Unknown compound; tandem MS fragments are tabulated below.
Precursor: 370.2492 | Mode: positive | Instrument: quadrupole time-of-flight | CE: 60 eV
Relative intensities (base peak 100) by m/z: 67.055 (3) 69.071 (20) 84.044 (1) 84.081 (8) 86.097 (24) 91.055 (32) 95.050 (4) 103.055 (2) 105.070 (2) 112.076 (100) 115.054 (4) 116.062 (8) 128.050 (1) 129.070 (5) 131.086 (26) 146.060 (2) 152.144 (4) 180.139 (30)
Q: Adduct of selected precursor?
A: [M+H]+
Q: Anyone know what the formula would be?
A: C22H31N3O2
Q: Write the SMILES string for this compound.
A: O=C(NC1CCC(C(=O)N2CCCCC2)C1)NC1CCC1c1ccccc1
